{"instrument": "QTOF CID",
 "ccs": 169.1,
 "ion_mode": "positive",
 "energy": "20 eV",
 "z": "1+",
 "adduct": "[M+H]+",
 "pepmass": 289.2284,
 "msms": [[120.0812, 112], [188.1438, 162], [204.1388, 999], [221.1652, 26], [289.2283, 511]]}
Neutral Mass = 288.2202
Precursor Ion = C18H29N2O+
Fragments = 204.1388 C13H18NO+, 188.1438 C13H18N+, 120.0812 C8H10N+
Formula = C18H28N2O
Rdbe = 6
Groups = alcohol; secondary amine; tertiary amine; benzene ring; piperidine
Smiles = CC(NCc1ccccc1CN1CCC(O)CC1)C1CC1
